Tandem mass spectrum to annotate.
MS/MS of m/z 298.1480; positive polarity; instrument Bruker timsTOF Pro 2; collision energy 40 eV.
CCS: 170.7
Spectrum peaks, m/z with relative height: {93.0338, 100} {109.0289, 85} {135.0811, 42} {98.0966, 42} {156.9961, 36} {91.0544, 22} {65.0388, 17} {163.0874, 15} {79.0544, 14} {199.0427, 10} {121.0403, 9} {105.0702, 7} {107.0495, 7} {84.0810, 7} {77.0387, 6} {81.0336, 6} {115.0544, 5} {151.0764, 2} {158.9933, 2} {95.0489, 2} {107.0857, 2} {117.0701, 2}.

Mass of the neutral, [M+H]+ basis: 298.1480 - 1.0073 = 297.1407 Da
Elemental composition C15H23NO3S (+2.9 ppm, RDBE 5), picked from 19 formulas within 10 ppm.
Peak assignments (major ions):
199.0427 C9H11O3S+, loss of C6H13N
156.9961 C6H5O3S+, loss of C9H19N
135.0811 C9H11O+, loss of C6H13NO2S
105.0702 C8H9+, loss of C7H15NO3S
98.0966 C6H12N+, loss of C9H12O3S
93.0338 C6H5O+, loss of C9H19NO2S
91.0544 C7H7+, loss of C8H17NO3S
79.0544 C6H7+, loss of C9H17NO3S
65.0388 C5H5+, loss of C10H19NO3S
Structural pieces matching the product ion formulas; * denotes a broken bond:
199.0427 *S(=O)(=O)c1ccc(OCCC)cc1
156.9961 *Oc1ccc(S(*)(=O)=O)cc1
135.0811 *c1ccc(OCCC)cc1
98.0966 *N1CCC(C)CC1
The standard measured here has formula C15H23NO3S and structure CCCOc1ccc(S(=O)(=O)N2CCC(C)CC2)cc1.
